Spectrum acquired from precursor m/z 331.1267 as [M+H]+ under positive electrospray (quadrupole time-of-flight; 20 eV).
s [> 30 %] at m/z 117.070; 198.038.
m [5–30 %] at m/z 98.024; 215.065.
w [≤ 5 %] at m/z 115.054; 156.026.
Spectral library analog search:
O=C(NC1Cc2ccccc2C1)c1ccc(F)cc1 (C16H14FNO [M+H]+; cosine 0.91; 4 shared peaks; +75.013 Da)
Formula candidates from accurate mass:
C10H23N2O8P (+0.7 ppm), C15H17F3N2O3 (+0.9 ppm), C10H15FN8O4 (-1.8 ppm), C14H22ClF3O3 (-4.6 ppm), C15H23ClN2O2S (+7.7 ppm); 66 CHNOPSFCl formulas within 10 ppm
Top-ranked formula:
C15H17F3N2O3
Enter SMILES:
O=C(CCNC(=O)OCC(F)(F)F)NC1CCc2ccccc21
Identify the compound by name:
2,2,2-trifluoroethyl N-{2-[(2,3-dihydro-1H-inden-1-yl)carbamoyl]ethyl}carbamate
